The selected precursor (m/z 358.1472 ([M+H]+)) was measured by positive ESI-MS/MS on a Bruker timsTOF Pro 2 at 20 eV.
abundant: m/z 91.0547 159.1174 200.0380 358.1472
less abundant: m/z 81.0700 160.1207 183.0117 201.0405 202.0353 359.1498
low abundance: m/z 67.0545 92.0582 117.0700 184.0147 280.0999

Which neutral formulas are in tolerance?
C11H25FN5O3PS (-0.1 ppm), C20H23NO3S (+0.2 ppm), C15H18F3N5O2 (-3.7 ppm); 65 CHNOPSFCl formulas within 10 ppm
Neutral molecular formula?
C20H23NO3S
Candidate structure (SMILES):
CS(=O)(=O)c1cccc(C(=O)NCC2(c3ccccc3)CCCC2)c1
